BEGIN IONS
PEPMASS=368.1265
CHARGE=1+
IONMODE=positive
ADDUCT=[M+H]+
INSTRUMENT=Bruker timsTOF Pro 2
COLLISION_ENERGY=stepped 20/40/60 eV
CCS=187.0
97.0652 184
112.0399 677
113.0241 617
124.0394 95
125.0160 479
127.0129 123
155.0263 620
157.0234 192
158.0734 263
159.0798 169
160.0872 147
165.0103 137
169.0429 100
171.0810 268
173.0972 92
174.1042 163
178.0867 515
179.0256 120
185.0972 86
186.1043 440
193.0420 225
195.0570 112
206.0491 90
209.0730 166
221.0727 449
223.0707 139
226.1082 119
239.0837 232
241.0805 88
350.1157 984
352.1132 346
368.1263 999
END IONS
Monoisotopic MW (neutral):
367.1187
Elemental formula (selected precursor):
C18H23ClNO5+
Composition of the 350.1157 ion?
C18H21ClNO4+
Formula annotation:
C18H22ClNO5
Number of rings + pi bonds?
8
Functional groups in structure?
carboxylic acid; amide; methoxy; benzene ring; aryl chloride
Structural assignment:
C(=O)(O)C1CC1C(=O)NCC1(c2cc(Cl)ccc2OC)CCOCC1
Identify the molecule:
2-({[4-(5-chloro-2-methoxyphenyl)oxan-4-yl]methyl}carbamoyl)cyclopropane-1-carboxylic acid
